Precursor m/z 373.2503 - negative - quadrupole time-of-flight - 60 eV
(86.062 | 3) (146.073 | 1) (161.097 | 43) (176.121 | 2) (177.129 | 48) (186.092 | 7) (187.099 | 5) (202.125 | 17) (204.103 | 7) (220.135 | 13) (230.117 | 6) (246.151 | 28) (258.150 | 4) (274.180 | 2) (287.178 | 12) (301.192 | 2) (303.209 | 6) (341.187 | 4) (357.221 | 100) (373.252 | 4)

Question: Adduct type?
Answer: [M-H]-
Question: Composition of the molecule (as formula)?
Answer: C22H34N2O3
Question: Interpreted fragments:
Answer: 357.221 C21H29N2O3-, 287.178 C17H23N2O2-, 246.151 C15H20NO2-, 220.135 C13H18NO2-, 204.103 C12H14NO2-, 202.125 C13H16NO-, 177.129 C12H17O-, 161.097 C11H13O-
Question: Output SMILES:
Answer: CC(C)C(=O)N1CCC(NC(=O)c2cc(C(C)C)cc(C(C)C)c2O)CC1
